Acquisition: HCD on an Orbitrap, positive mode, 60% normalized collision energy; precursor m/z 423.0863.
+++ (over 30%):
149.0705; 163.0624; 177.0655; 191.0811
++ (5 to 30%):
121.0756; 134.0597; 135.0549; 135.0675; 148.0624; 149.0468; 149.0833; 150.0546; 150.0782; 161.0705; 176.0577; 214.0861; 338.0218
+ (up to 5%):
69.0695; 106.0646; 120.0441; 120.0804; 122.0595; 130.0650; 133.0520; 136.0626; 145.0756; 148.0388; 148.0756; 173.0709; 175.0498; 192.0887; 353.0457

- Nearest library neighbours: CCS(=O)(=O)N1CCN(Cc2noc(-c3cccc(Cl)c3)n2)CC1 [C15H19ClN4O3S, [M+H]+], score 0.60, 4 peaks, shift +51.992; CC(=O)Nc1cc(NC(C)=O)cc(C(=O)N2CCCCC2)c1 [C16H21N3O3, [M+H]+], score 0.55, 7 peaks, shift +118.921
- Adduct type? [M+H]+
- Formulas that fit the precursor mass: C20H20Cl2N2O4 (-2.3 ppm), C27H15FO2S (+3.2 ppm), C11H13ClF6N8O (-3.5 ppm); 140 CHNOPSFCl formulas within 5 ppm
- Candidate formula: C20H20Cl2N2O4
- Fragment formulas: 191.0811 C10H11N2O2+, 177.0655 C9H9N2O2+, 149.0705 C8H9N2O+
- Present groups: amide; lactam; benzene ring; aryl chloride
- Canonical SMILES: CN1C(=O)C(C)(C)COc2cc(NC(=O)COc3ccc(Cl)cc3Cl)ccc21
